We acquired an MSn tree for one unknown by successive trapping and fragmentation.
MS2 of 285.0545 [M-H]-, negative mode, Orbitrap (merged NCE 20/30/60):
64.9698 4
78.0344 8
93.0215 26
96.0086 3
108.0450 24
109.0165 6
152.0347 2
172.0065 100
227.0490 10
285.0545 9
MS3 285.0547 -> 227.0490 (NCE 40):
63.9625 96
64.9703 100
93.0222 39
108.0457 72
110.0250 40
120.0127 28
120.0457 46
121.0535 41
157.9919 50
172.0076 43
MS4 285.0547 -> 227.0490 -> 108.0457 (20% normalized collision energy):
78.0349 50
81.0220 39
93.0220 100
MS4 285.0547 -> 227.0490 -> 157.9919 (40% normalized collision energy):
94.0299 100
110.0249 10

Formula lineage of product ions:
C11H13N2O5S- -(C2H2O2)-> C9H11N2O3S- -(C3H5NO2S)-> C6H6NO-
C11H13N2O5S- -(C2H2O2)-> C9H11N2O3S- -(C4H7N)-> C5H4NO3S-
1. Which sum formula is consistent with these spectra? C11H14N2O5S
2. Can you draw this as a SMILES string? C=CCN(CC(=O)O)S(=O)(=O)c1cncc(OC)c1
